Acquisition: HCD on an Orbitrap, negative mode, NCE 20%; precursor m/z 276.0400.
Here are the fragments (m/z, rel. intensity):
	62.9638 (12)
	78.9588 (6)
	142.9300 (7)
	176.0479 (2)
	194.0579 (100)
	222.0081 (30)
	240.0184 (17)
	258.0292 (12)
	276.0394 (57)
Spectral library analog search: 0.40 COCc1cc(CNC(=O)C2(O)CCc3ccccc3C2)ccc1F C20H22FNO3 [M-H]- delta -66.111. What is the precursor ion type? [M-H]-. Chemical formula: C6H17NO7P2. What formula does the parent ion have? C6H16NO7P2-. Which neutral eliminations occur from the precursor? H2O (water) to 258.0292, H4O2 (two waters) to 240.0184. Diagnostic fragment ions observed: 78.9588 = metaphosphate. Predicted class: Organic acids and derivatives > Organic phosphonic acids and derivatives > Bisphosphonates. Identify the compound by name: Neridronic acid. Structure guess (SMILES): NCCCCCC(O)(P(=O)(O)O)P(=O)(O)O.
